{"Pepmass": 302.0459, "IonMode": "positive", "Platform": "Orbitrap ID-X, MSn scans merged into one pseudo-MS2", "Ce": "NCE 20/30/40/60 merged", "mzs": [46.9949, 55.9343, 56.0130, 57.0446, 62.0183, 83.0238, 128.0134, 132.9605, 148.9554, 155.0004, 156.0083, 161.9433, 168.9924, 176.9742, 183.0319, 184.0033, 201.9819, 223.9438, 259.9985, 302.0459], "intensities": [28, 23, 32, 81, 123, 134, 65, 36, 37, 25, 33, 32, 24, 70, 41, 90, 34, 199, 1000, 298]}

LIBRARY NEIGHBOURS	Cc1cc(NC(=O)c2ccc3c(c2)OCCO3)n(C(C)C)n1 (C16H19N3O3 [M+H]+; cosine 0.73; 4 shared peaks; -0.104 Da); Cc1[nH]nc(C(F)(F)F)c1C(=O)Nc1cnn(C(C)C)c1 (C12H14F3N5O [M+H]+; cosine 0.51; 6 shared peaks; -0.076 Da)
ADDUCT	[M+H]+
NEUTRAL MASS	301.0385
CANDIDATE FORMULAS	C9H16ClNO6S (-0.2 ppm), C12H13Cl2N3O2 (+0.5 ppm), C11H13ClN3O3P (+1.1 ppm), C10H11F4NO3S (-3.2 ppm); 27 CHNOPSFCl formulas within 5 ppm
FORMULA	C12H13Cl2N3O2
PRECURSOR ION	C12H14Cl2N3O2+
SMILES	Cc1n[nH]c(=O)n1-c1cc(OC(C)C)c(Cl)cc1Cl
